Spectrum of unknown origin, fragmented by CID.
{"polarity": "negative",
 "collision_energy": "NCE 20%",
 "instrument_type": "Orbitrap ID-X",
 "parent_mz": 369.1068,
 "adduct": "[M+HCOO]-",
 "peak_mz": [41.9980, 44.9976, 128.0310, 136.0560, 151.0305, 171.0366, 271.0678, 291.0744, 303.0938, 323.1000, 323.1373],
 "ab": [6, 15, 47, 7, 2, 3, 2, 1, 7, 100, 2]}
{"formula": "C16H15F3N2O2", "smiles": "c1(NC(=O)NCC(OC)c2cccc(F)c2)c(F)cccc1F"}
